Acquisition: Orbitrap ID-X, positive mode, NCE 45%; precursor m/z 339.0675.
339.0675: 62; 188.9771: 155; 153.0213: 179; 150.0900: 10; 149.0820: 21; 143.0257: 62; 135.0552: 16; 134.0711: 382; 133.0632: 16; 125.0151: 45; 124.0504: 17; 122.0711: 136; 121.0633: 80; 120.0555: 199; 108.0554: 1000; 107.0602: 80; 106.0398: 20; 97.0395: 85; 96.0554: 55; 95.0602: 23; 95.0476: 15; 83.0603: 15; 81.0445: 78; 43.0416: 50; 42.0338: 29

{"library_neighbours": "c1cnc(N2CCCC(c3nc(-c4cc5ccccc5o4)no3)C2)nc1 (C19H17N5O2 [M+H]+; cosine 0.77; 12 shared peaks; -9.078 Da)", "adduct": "[M+H]+", "neutral_mass": "338.0604", "formula": "C14H15ClN4O2S", "fragments": "188.9771 C7H6ClO2S+; 134.0711 C7H8N3+; 122.0711 C6H8N3+; 121.0633 C6H7N3+; 120.0555 C6H6N3+; 108.0554 C5H6N3+; 107.0602 C6H7N2+; 81.0445 C4H5N2+", "smiles": "Cc1ccc(S(=O)(=O)NC2CN(c3cnccn3)C2)cc1Cl"}
